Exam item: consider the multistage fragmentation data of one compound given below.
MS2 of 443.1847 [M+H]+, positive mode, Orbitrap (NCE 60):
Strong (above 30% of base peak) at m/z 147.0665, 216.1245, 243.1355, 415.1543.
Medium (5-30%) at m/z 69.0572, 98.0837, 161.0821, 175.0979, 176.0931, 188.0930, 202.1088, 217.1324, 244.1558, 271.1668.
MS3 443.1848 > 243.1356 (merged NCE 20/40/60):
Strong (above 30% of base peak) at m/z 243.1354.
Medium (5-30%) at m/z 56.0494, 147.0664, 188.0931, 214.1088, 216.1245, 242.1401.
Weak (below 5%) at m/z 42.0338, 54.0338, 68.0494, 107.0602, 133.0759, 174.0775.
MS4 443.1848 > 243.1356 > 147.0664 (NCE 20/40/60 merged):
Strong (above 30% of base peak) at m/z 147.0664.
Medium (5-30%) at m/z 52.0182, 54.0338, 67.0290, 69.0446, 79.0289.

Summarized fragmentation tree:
C21H27N6O3S+ -(C9H12O3S)-> C12H15N6+ -(C5H8N2)-> C7H7N4+
Q: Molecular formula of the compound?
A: C21H26N6O3S
Q: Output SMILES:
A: COc1ccccc1S(=O)(=O)N1CCCN(c2ccc3nnc(C4CCC4)n3n2)CC1
